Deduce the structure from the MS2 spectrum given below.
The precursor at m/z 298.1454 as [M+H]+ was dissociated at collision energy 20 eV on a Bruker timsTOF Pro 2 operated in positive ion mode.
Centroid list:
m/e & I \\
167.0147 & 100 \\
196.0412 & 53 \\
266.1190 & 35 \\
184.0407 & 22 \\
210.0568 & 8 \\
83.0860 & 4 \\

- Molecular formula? C15H20FNO4
- SMILES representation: COC(CNC(=O)c1ccc(C(=O)O)cc1F)C(C)(C)C
